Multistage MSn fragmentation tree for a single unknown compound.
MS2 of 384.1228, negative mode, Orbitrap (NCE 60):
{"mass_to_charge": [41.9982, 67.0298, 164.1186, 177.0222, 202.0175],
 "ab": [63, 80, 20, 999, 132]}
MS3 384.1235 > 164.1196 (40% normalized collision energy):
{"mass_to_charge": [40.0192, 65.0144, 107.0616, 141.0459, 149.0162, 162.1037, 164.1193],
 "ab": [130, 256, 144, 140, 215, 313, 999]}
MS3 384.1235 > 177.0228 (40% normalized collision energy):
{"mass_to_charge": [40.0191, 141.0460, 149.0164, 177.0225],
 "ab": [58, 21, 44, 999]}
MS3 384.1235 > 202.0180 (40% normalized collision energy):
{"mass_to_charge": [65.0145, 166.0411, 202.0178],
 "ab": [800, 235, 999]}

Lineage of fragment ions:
C19H19ClN5O2- -(C10H5ClN2O2)-> C9H14N3-
C19H19ClN5O2- -(C10H13N3O2)-> C9H6ClN2-
C19H19ClN5O2- -(C9H14N2O2)-> C10H5ClN3-
{"adduct": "[M-H]-", "formula": "C19H20ClN5O2", "smiles": "O=C(NC1CC(Cn2ccnc2)CC1O)c1cn[nH]c1-c1ccc(Cl)cc1"}
